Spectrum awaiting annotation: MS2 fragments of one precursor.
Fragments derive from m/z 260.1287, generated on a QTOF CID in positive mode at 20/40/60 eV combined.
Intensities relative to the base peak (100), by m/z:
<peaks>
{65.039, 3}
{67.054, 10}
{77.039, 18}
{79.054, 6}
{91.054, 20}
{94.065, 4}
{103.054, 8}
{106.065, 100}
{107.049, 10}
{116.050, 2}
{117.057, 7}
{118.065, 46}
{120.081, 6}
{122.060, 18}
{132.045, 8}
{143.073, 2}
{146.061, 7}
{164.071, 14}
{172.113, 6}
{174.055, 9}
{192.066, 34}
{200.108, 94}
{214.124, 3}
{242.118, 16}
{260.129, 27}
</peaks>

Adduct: [M+H]+
Neutral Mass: 259.1208
Neutral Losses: C2H4O2 (acetic acid) to 200.108
Diagnostic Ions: 91.054 = benzyl/tropylium, 77.039 = phenyl
Formula: C15H17NO3
Rdbe: 8
Groups: carboxylic acid; amide; benzene ring
Smiles: O=C(O)CCc1ccc(NC(=O)C2CC=CC2)cc1
